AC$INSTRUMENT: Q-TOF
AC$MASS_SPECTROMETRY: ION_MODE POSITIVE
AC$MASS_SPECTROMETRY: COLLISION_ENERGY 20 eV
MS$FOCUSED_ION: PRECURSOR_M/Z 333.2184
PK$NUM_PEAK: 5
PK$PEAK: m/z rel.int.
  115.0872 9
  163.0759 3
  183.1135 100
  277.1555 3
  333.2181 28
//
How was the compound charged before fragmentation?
[M+H]+
Possible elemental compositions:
C19H28N2O3 (+3.4 ppm), C17H25FN6 (-4.1 ppm), C19H28F4 (-4.8 ppm), C16H30ClFN4 (-9.6 ppm); 19 CHNOPSFCl formulas within 10 ppm
Q: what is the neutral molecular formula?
C19H28N2O3
Major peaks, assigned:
277.1555 C15H21N2O3+, 183.1135 C9H15N2O2+, 163.0759 C10H11O2+, 115.0872 C5H11N2O+
Q: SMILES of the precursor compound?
CC(C)(C)c1ccc(OCCCC(=O)N2CCC(C(N)=O)C2)cc1
